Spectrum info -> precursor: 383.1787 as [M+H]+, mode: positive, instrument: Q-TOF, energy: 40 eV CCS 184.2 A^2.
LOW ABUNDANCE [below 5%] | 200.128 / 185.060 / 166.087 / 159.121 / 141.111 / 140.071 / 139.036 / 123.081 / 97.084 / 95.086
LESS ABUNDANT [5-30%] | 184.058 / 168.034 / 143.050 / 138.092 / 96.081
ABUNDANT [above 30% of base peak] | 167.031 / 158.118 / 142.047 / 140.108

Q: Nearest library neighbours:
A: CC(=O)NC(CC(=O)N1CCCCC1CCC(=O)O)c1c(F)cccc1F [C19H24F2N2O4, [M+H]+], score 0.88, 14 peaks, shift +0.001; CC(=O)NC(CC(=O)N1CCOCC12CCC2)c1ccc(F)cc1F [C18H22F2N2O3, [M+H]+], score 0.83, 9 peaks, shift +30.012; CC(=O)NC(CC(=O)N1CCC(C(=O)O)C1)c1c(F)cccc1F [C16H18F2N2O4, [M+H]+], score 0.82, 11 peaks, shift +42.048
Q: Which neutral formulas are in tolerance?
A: C12H24F2N8O2S (+0.8 ppm), C17H27ClN6S (+2.0 ppm), C19H24F2N2O4 (+2.6 ppm), C18H26N2O7 (-6.7 ppm), C16H26ClF3N4O (-8.6 ppm); 86 CHNOPSFCl formulas within 10 ppm
Q: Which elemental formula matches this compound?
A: C19H24F2N2O4
Q: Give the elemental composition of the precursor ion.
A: C19H25F2N2O4+
Q: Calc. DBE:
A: 8
Q: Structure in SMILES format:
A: CC(=O)NC(CC(=O)N1CCCC(CCC(=O)O)C1)c1c(F)cccc1F
